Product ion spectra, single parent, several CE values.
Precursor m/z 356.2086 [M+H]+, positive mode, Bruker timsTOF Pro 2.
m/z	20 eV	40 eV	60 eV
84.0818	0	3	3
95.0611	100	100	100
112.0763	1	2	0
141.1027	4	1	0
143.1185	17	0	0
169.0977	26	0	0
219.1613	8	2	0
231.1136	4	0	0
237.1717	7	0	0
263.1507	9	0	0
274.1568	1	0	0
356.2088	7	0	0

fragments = 169.0977 C8H13N2O2+; 143.1185 C7H15N2O+; 95.0611 C5H7N2+
formula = C19H25N5O2
smiles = CN(Cc1cnn(C)c1)C(=O)C1CCCN(C(=O)Nc2ccccc2)C1
